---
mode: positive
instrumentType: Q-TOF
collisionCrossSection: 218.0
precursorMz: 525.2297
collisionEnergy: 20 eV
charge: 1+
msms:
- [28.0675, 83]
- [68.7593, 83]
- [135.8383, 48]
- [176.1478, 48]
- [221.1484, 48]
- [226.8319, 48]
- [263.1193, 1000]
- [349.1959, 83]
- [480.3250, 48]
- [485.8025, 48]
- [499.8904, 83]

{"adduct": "[2M+H]+", "formula": "C17H14N2O"}
